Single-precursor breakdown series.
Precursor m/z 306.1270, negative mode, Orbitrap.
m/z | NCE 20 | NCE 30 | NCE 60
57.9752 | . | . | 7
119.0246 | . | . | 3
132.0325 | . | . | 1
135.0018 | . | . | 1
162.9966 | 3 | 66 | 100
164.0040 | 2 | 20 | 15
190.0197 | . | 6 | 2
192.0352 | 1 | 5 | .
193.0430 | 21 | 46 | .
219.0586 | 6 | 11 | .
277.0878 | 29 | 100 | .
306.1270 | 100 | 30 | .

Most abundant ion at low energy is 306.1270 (C15H20N3O2S-); at high energy it is 162.9966 (C7H3N2OS-).
- Identify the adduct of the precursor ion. [M-H]-
- Key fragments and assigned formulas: 277.0878 C13H15N3O2S-; 219.0586 C11H11N2OS-; 193.0430 C9H9N2OS-; 164.0040 C7H4N2OS-; 162.9966 C7H3N2OS-
- Assigned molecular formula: C15H21N3O2S
- Canonical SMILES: CCOc1ccc2nc(SCCN3CCOCC3)[nH]c2c1
- State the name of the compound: Fabomotizole
